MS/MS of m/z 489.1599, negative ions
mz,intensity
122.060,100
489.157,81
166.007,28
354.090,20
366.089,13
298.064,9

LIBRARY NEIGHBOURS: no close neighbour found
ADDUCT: [M-H]-
FORMULA: C26H26N4O4S
CLASS: Organoheterocyclic compounds > Thienopyrimidines
GROUPS: amide, methoxy, benzene ring, piperidine, thiophene, pyrimidine
SMILES: N1(c2nc3ccsc3c(=O)n2-c2cccc(OC)c2)CCCC(C(=O)Nc2cccc(OC)c2)C1
NAME: N-(3-METHOXYPHENYL)-1-[3-(3-METHOXYPHENYL)-4-OXO-3H,4H-THIENO[3,2-D]PYRIMIDIN-2-YL]PIPERIDINE-3-CARBOXAMIDE
INSTRUMENT: Orbitrap ID-X
COLLISION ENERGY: 20% (normalized)
